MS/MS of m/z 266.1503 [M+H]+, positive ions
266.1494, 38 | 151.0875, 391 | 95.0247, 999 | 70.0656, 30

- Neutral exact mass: 265.1426
- Deduce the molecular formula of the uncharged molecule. C13H19N3O3
- Annotated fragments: 151.0875 C8H11N2O+; 95.0247 C4H3N2O+
- Key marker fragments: 70.0656 = pyrrolinium (proline/pyrrolidine immonium)
- Any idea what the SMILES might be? CC(C)(C)n1cc(C(=O)N2CCCC2C(=O)O)cn1
- Known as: (2R)-1-(1-tert-butyl-1H-pyrazole-4-carbonyl)pyrrolidine-2-carboxylic acid
- Which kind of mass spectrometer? Bruker timsTOF Pro 2
- Which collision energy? 20/40/60 eV combined
- Collision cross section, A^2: 163.1
